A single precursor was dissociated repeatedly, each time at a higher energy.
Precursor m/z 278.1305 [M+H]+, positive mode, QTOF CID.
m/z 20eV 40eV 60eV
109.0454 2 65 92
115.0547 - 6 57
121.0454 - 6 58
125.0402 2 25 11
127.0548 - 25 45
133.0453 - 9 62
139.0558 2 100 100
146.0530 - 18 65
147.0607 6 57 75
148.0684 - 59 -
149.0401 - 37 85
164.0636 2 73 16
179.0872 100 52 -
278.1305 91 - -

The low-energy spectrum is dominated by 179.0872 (C11H12FO+), the high-energy spectrum by 139.0558 (C8H8FO+).
{"fragments": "179.0872 C11H12FO+, 149.0401 C9H6FO+, 148.0684 C10H9F+, 147.0607 C10H8F+, 146.0530 C10H7F+, 139.0558 C8H8FO+, 133.0453 C9H6F+, 127.0548 C7H8FO+", "formula": "C14H16FN3O2", "smiles": "COc1ccc(C2CCCN2c2nnc(C)o2)cc1F", "name": "2-[2-(3-fluoro-4-methoxyphenyl)pyrrolidin-1-yl]-5-methyl-1,3,4-oxadiazole"}
